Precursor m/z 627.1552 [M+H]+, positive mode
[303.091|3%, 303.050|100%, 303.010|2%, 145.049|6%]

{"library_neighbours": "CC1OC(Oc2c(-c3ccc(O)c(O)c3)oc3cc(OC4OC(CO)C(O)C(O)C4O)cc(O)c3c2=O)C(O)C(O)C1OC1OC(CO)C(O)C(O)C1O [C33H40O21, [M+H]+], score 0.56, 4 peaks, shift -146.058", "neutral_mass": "626.1483", "candidate_formulas": "C27H30O17 (-0.6 ppm), C20H32F6O13S (+1.8 ppm), C24H21F6N10O2P (-1.8 ppm), C24H31ClN8O6S2 (-2.8 ppm), C19H33F6N2O10PS (-3.0 ppm); 557 CHNOPSFCl formulas within 5 ppm", "formula": "C27H30O17", "precursor_ion": "C27H31O17+", "fragments": "303.050 C15H11O7+, 145.049 C6H9O4+", "class": "Flavonoid glycosides", "np_class": "Shikimates and Phenylpropanoids > Flavonoids > Flavonols", "smiles": "O=c1c(OC2OC(CO)C(OC3OC(CO)C(O)C(O)C3O)C(O)C2O)c(-c2ccc(O)c(O)c2)oc2cc(O)cc(O)c12", "reported_from": "Prunus persica, Prunus dulcis, Prunus avium", "instrument": "Orbitrap ID-X", "collision_energy": "15% (normalized)"}
